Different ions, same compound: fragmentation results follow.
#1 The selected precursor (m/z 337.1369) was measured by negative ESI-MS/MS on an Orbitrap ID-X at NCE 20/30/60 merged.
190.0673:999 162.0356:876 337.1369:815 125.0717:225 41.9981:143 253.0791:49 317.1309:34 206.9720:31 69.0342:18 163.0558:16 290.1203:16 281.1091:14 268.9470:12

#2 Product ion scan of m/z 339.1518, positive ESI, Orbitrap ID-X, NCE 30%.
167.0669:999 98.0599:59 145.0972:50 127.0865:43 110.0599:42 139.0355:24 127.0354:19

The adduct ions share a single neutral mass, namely 338.1442 from 337.1369 as [M-H]-, 338.1445 from 339.1518 as [M+H]+.
Q: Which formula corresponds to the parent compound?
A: C17H20F2N2O3
Q: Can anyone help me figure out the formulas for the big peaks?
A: from the [M+H]+ precursor, 167.0669 C10H9F2+, 145.0972 C6H13N2O2+, 127.0865 C6H11N2O+, 110.0599 C6H8NO+, 98.0599 C5H8NO+
Q: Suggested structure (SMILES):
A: NC(=O)C1(O)CCN(C(=O)C2(c3ccc(F)cc3F)CCC2)CC1
